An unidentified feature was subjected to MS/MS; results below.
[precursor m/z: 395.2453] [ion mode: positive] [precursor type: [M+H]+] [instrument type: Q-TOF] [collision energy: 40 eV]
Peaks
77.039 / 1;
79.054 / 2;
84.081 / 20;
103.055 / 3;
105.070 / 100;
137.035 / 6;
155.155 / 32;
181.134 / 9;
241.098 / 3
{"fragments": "241.098 C14H13N2O2+; 181.134 C10H17N2O+; 155.155 C9H19N2+; 137.035 C6H5N2O2+; 105.070 C8H9+; 103.055 C8H7+; 84.081 C5H10N+", "formula": "C23H30N4O2", "name": "N-[6-(2-phenylethoxy)pyridin-3-yl]-3-[(pyrrolidin-1-yl)methyl]pyrrolidine-1-carboxamide", "smiles": "O=C(Nc1ccc(OCCc2ccccc2)nc1)N1CCC(CN2CCCC2)C1"}
